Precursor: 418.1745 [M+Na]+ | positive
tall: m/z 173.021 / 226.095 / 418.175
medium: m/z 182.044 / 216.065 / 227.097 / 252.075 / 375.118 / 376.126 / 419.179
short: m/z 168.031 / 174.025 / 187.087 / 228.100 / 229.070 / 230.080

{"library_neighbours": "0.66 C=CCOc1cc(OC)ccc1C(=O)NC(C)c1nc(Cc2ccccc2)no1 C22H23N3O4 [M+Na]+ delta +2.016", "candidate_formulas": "C22H25N3O4 (+2.0 ppm), C17H26ClN7O2 (+4.1 ppm), C14H30Cl2F3N5 (+5.7 ppm); 84 CHNOPSFCl formulas within 10 ppm", "formula": "C22H25N3O4", "fragments": "376.126 C19H19N3NaO4+; 226.095 C11H13N3NaO+; 173.021 C8H6NaO3+", "neutral_losses": "C3H6 (propene) to 376.126", "smiles": "COc1ccc(C(=O)NC(C)Cn2ncc3ccccc3c2=O)c(OC(C)C)c1", "instrument": "Bruker timsTOF Pro 2", "collision_energy": "40 eV", "ccs": "207.0"}
